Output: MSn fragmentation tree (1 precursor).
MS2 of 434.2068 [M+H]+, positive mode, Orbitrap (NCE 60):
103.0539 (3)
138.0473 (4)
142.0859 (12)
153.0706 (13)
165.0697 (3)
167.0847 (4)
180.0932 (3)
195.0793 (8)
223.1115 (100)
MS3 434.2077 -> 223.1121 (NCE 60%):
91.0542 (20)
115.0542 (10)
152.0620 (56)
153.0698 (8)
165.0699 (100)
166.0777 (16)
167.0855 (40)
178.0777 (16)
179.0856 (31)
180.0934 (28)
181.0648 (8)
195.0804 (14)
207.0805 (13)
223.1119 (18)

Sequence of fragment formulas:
C25H28N3O4+ -(C9H13N3O3)-> C16H15O+
1. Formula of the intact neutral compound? C25H27N3O4
2. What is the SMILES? CC1Cc2cc(-c3ccc(CNC(=O)C4CCC5(CC4)NC(=O)NC5=O)cc3)ccc2O1
